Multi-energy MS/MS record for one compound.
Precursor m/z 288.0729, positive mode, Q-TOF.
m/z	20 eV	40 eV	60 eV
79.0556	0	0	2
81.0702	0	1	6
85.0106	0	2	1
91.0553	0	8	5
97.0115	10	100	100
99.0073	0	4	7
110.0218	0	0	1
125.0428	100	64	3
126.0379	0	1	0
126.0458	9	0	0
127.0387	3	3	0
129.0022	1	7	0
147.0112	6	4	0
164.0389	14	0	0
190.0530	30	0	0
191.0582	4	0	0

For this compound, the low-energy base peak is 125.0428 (C7H9S+) and the high-energy base peak is 97.0115 (C5H5S+).
Adduct: [M+H]+
Formula: C12H17NO3S2
Smiles: CC(Cc1cccs1)NC(=O)C1CCS(=O)(=O)C1
